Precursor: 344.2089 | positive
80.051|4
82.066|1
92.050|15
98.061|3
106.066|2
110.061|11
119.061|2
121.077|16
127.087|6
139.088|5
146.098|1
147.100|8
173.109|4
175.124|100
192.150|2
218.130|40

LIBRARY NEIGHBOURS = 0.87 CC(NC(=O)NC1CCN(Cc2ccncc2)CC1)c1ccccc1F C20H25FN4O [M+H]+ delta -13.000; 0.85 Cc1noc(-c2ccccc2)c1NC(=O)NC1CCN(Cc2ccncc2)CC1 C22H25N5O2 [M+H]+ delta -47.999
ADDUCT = [M+H]+
FORMULA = C18H25N5O2
PRECURSOR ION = C18H26N5O2+
FRAGMENTS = 218.130 C12H16N3O+, 175.124 C11H15N2+, 121.077 C7H9N2+, 110.061 C6H8NO+, 92.050 C6H6N+
SMILES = Cc1noc(C)c1CNC(=O)NC1CCN(Cc2ccncc2)CC1
NAME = 3-[(3,5-dimethyl-1,2-oxazol-4-yl)methyl]-1-{1-[(pyridin-4-yl)methyl]piperidin-4-yl}urea
INSTRUMENT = Bruker timsTOF Pro 2
COLLISION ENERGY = 40 eV
CCS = 184.1
